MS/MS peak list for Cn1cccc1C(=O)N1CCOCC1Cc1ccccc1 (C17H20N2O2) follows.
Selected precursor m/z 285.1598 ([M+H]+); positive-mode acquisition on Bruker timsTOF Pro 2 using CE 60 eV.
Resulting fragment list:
strong (>30%): 108.045 91.055 80.050
medium (5-30%): 117.071 115.055
weak (<5%): 78.034
CCS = 160.8
